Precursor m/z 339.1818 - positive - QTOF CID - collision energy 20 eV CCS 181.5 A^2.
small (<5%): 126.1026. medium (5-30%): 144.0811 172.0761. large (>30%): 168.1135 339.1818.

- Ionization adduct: [M+H]+
- Possible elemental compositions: C19H22N4O2 (+0.7 ppm), C16H31FO2S2 (-1.3 ppm), C19H27FO2S (+8.7 ppm); 38 CHNOPSFCl formulas within 10 ppm
- Anyone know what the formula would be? C19H22N4O2
- Fragment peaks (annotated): 172.0761 C11H10NO+; 168.1135 C8H14N3O+; 144.0811 C10H10N+
- Give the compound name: 1-[3-(5-methyl-1,2,4-oxadiazol-3-yl)piperidin-1-yl]-2-(7-methyl-1H-indol-3-yl)ethan-1-one
- Inferred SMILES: Cc1nc(C2CCCN(C(=O)Cc3c[nH]c4c(C)cccc34)C2)no1
